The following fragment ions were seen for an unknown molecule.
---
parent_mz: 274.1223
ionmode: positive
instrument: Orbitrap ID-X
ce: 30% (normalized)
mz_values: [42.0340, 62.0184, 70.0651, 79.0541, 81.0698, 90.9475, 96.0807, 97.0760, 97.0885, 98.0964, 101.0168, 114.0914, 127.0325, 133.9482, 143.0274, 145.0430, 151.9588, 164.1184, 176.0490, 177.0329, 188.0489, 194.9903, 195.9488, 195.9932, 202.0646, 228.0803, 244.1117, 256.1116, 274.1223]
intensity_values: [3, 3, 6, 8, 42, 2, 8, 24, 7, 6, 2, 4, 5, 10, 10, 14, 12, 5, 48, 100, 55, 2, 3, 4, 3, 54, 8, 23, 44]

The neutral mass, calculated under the [M+H]+ assumption, is 274.1223 - 1.0073 = 273.1150 Da.
Within 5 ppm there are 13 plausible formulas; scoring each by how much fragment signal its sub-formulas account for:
C9H13F2N7O +0.2 ppm, 86%
C11H16F5NO -0.7 ppm, 45%
C11H19N3O3S +1.1 ppm, 93%
C12H12FN7 +4.4 ppm, 45%
Under C11H19N3O3S, m/z 143.0274 reads as C5H7N2OS+; under C9H13F2N7O it has no valid formula.
Final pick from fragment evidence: C11H19N3O3S, at +1.1 ppm, RDBE 4.
Annotated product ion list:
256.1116 C11H18N3O2S+, loss of water (H2O)
244.1117 C10H18N3O2S+, loss of formaldehyde (CH2O)
228.0803 C9H14N3O2S+, loss of C2H6O
188.0489 C6H10N3O2S+, loss of C5H10O
176.0490 C5H10N3O2S+, loss of C6H10O
143.0274 C5H7N2OS+, loss of C6H13NO2
97.0760 C5H9N2+, loss of C6H11NO3S
81.0698 C6H9+, loss of C5H11N3O3S
79.0541 C6H7+, loss of C5H13N3O3S
Bond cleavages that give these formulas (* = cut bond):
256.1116 *CCC1CCCN1S(=O)(=O)c1cn(C)c(C)n1
244.1117 *CC1CCCN1S(=O)(=O)c1cn(C)c(C)n1
228.0803 *C1CCCN1S(=O)(=O)c1cn(C)c(C)n1
188.0489 *CN(*)S(=O)(=O)c1cn(C)c(C)n1
Conclusion: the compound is O=S(=O)(c1cn(C)c(C)n1)N1CCCC1CCO, formula C11H19N3O3S.
